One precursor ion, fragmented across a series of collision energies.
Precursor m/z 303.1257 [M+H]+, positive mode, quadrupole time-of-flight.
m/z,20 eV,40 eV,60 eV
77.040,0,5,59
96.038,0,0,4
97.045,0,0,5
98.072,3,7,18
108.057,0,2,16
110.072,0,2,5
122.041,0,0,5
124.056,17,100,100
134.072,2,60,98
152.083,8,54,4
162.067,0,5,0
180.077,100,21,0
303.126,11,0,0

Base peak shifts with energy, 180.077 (C8H10N3O2+) first, then 124.056 (C7H7FN+) at the top of the ramp.
Question: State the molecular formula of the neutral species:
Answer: C15H15FN4O2
Question: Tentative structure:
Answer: Cn1ccc(NC(=O)C2CC(=O)N(c3ccccc3F)C2)n1
